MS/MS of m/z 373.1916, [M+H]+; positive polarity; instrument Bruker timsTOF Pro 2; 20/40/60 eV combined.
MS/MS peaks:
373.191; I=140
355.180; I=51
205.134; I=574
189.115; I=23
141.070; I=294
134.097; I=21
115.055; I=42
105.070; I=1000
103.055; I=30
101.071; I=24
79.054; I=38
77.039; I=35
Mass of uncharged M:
372.1838
Can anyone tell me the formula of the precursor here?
C24H25N2O2+
Write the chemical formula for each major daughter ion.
205.134 C12H17N2O+; 141.070 C11H9+; 105.070 C8H9+
The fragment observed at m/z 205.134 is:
C12H17N2O+
Seeing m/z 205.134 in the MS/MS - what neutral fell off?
C12H8O
Diagnostic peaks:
77.039 = phenyl
Molecular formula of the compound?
C24H24N2O2
Hydrogen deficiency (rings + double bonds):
14
Functional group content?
amide, lactam, benzene ring
Top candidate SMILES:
c1c(CC(=O)NC2CCN(Cc3ccc(C)cc3)C2=O)ccc2ccccc12
